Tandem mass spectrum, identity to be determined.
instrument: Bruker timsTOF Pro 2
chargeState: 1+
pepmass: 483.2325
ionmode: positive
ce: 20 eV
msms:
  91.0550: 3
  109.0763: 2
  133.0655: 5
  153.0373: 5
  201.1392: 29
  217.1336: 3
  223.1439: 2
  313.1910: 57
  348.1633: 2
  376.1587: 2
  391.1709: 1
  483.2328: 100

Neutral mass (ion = [M+H]+): 483.2325 - 1.0073 = 482.2252 Da.
Neutral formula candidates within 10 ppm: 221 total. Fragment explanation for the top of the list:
C22H29F3N6O3 -0.2 ppm, 100%
C24H35FN2O5S +0.3 ppm, 100%
C20H34N8O2S2 +1.3 ppm, 100%
C27H34N2O4S +2.7 ppm, 100%
C27H34N2O4S and C22H29F3N6O3 tie on the fragments. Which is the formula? C27H34N2O4S (+2.7 ppm, RDBE 12).
Product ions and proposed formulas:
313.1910 C19H25N2O2+, loss of C8H10O2S
201.1392 C13H17N2+, loss of C14H18O4S
153.0373 C8H9OS+, loss of C19H26N2O3
133.0655 C9H9O+, loss of C18H26N2O3S
91.0550 C7H7+, loss of C20H28N2O4S; benzyl/tropylium
Explained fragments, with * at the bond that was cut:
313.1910 *C1(C(=O)N2CCC(C(=O)NCc3ccccc3)CC2)CCCC1
91.0550 *Cc1ccccc1
Everything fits Cc1ccc(C)c(S(=O)(=O)C2(C(=O)N3CCC(C(=O)NCc4ccccc4)CC3)CCCC2)c1, a C27H34N2O4S molecule.
